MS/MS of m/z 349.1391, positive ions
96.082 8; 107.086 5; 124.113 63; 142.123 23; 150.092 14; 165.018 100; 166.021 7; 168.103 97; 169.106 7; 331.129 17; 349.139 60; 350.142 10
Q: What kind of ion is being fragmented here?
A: [M+H]+
Q: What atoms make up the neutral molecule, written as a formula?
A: C18H21FN2O2S
Q: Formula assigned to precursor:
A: C18H22FN2O2S+
Q: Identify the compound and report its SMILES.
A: CC1C(O)CC2CCC1N2C(=O)NCc1cc2cc(F)ccc2s1
Q: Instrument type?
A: Bruker timsTOF Pro 2
Q: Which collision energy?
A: 20 eV
Q: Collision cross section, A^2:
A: 183.5
